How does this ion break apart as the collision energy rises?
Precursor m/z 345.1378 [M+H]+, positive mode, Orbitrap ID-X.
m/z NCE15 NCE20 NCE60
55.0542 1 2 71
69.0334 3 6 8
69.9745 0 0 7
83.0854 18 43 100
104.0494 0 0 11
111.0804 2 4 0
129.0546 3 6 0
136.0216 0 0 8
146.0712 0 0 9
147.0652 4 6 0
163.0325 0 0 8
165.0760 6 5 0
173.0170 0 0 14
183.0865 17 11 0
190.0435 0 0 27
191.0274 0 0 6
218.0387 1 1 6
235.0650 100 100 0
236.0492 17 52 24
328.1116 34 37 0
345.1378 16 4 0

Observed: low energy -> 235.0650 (C10H11N4OS+) base peak; high energy -> 83.0854 (C6H11+) base peak.
Fragments	328.1116 C17H18N3O2S+, 236.0492 C10H10N3O2S+, 235.0650 C10H11N4OS+, 190.0435 C9H8N3S+, 173.0170 C9H5N2S+, 83.0854 C6H11+, 55.0542 C4H7+
Formula	C17H20N4O2S
Smiles	NC(=O)c1nc(Nc2ccccc2)sc1NC(=O)C1CCCCC1
